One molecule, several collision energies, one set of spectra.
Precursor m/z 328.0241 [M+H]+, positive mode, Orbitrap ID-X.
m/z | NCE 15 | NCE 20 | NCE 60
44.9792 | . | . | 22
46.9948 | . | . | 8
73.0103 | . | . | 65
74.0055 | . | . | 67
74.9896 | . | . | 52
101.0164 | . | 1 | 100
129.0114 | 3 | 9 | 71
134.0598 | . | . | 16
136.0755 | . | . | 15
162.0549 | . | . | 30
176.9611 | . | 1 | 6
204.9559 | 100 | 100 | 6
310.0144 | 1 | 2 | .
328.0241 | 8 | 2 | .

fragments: 204.9559 C5H5N2OS3+, 162.0549 C9H8NO2+, 136.0755 C8H10NO+, 134.0598 C8H8NO+, 74.9896 C2H3OS+, 74.0055 C2H4NS+, 44.9792 CHS+
formula: C12H13N3O2S3
smiles: COc1ccc(NC(=O)CSc2nnc(SC)s2)cc1
